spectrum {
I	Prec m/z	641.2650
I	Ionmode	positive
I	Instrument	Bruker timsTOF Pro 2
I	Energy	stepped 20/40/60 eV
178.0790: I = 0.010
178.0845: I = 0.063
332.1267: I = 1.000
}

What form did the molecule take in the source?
[2M+Na]+
Theoretical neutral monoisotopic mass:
309.1376
Which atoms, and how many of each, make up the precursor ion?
C32H40F2N2NaO8+
For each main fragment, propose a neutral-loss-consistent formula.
332.1267 C16H20FNNaO4+; 178.0845 C8H13NNaO2+
Propose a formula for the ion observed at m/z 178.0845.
C8H13NNaO2+
Formula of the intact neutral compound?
C16H20FNO4
Q: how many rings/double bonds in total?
7
What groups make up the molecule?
carboxylic acid; amide; benzene ring; aryl fluoride
Putative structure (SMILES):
Cc1ccc(F)c(C(=O)N(CCC(=O)O)C2CCOCC2)c1
Proper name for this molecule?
3-[1-(2-fluoro-5-methylphenyl)-N-(oxan-4-yl)formamido]propanoic acid
